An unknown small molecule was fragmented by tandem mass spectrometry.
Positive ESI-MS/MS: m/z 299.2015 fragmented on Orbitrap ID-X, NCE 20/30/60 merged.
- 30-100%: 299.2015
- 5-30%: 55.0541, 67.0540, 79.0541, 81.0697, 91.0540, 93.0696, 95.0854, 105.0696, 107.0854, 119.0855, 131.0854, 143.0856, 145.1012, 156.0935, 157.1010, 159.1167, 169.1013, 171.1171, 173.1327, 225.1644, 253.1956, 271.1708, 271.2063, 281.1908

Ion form [M+H-H2O]+; neutral M computed as 299.2015 + 17.0033 = 316.2048.
Within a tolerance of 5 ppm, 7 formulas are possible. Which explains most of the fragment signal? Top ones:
C17H29FO4 -0.6 ppm, 64%
C13H28N6OS +0.8 ppm, 67%
C20H28O3 +3.0 ppm, 100%
C10H26F2N6O3 +4.2 ppm, 48%
Since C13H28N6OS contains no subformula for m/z 281.1908, and C20H28O3 yields C20H25O+, the latter is preferred.
Going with C20H28O3 here - most fragments fit it, +3.0 ppm off, RDBE 7.
Going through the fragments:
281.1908 C20H25O+, loss of water (H2O)
271.2063 C19H27O+, loss of carbon monoxide (CO)
271.1708 C18H23O2+, loss of ethylene (C2H4)
253.1956 C19H25+, loss of CH2O2
225.1644 C17H21+, loss of C3H6O2 (methyl acetate or propionic acid)
Class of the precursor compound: Organooxygen compounds / Alcohols and polyols
Match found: C20H28O3 / C=C1C2=CC(O)C(C)C1(C)CCC(C)=CCCC1(C)OC1C2=O
